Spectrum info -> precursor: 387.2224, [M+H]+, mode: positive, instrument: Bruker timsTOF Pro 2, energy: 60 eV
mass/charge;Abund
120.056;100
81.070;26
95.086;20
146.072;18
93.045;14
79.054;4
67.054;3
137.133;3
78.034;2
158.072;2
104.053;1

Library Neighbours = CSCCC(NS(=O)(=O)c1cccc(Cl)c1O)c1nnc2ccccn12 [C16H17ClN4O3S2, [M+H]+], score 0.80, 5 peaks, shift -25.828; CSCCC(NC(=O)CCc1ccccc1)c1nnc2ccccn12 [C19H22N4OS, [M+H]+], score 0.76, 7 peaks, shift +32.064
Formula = C21H30N4OS
Precursor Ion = C21H31N4OS+
Fragments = 146.072 C8H8N3+; 120.056 C6H6N3+; 95.086 C7H11+; 81.070 C6H9+; 79.054 C6H7+
Smiles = CSCCC(NC(=O)C1CCC2CCCCC2C1)c1nnc2ccccn12
